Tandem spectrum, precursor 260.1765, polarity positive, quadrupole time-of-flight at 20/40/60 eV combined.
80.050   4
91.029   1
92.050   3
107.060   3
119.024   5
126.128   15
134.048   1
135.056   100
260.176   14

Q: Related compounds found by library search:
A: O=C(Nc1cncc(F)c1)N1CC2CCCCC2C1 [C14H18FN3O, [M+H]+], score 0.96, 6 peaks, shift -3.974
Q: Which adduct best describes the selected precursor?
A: [M+H]+
Q: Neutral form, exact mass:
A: 259.1685
Q: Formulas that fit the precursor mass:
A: C12H22FN3O2 (-1.5 ppm), C15H21N3O (+2.9 ppm), C14H26ClNO (-4.1 ppm), C10H21F4N3 (+8.0 ppm), C8H18FN9 (+8.9 ppm); 6 CHNOPSFCl formulas within 10 ppm
Q: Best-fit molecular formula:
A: C15H21N3O
Q: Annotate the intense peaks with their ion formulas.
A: 135.056 C7H7N2O+, 126.128 C8H16N+, 119.024 C6H3N2O+, 80.050 C5H6N+
Q: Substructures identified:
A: urea; pyridine; pyrrolidine
Q: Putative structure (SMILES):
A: C1(C2CCN(C(=O)Nc3ccc(C)nc3)C2)CCC1
Q: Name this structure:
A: 3-cyclobutyl-N-(6-methylpyridin-3-yl)pyrrolidine-1-carboxamide
